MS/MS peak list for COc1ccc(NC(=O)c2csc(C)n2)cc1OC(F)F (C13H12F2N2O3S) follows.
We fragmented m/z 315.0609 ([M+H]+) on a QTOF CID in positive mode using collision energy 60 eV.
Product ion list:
dominant (above 30% of base peak): m/z 98.0065 [C4H4NS+], 126.0013 [C5H4NOS+]
intermediate (5-30%): m/z 84.9745
minor (below 5%): m/z 95.0293
Collision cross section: 167.5
